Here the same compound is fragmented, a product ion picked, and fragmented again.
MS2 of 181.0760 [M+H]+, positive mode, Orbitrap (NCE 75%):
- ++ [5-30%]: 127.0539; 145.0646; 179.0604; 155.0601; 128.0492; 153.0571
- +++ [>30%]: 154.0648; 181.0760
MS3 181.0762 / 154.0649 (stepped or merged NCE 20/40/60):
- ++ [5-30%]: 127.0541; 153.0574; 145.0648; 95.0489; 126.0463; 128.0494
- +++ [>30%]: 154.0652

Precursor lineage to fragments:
C12H9N2+, minus CHN gives C11H8N+
{"formula": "C12H8N2", "smiles": "c1cnc2c(c1)ccc1cccnc12", "name": "1,10-phenanthroline"}
